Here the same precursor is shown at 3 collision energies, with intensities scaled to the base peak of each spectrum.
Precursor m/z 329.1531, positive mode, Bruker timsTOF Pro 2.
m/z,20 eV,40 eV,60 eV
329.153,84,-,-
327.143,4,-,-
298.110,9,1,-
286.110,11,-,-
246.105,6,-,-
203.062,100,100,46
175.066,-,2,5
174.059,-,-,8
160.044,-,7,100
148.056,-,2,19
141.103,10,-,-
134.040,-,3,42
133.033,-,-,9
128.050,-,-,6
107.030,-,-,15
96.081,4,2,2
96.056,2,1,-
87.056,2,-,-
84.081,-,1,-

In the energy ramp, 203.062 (C11H8FN2O+) starts as the base peak and 160.044 (C9H5FN2+) ends as it.
{"adduct": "[M+H]+", "fragments": "203.062 C11H8FN2O+, 160.044 C9H5FN2+", "formula": "C16H17FN6O", "smiles": "Cc1cc(C(=O)N(C)Cc2nncn2C)nn1-c1ccc(F)cc1"}
